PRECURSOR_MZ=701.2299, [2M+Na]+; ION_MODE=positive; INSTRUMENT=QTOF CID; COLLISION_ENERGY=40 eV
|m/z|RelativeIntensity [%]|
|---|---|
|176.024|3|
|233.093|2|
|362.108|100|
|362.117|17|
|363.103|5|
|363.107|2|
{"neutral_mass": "339.1195", "formula": "C16H16F3N3O2", "precursor_ion": "C32H32F6N6NaO4+"}
